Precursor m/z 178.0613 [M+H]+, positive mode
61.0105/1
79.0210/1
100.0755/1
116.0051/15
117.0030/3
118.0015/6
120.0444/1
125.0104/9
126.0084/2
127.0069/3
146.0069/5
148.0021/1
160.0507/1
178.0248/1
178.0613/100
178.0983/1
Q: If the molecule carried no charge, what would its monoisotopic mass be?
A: 177.0538
Q: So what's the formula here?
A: C8H7N3O2
Q: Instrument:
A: Orbitrap ID-X
Q: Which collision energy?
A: 20% (normalized)
